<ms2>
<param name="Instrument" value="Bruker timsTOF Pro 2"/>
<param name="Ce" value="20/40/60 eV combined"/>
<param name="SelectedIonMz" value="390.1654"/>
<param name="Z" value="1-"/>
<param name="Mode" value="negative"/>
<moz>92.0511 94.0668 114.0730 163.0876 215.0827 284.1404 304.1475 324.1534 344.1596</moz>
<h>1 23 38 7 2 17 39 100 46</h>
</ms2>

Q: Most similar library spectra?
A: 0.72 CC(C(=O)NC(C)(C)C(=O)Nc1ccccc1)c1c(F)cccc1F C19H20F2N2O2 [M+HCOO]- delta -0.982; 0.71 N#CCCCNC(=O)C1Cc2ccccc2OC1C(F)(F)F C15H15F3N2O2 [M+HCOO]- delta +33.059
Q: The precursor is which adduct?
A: [M+HCOO]-
Q: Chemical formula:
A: C16H22F3N3O2
Q: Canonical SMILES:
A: CCC(CNC(=O)c1cncc(N2CCOCC2)c1)CC(F)(F)F
